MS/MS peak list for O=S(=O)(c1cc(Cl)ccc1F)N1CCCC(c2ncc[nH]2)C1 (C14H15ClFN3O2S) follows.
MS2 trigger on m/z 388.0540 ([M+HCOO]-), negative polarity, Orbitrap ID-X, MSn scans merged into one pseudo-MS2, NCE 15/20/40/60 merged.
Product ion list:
44.9977 21
63.9622 10 O2S-
64.9701 14 HO2S-
79.9810 3 H2NO2S-
82.9603 6
111.0007 3 C6H4Cl-
128.9908 11 C6H3ClF-
174.9626 19 C6H4ClO2S-
258.0800 7
295.0314 6 C13H12ClN2O2S-
322.0420 100 C14H13ClN3O2S-
342.0484 18 C14H14ClFN3O2S-
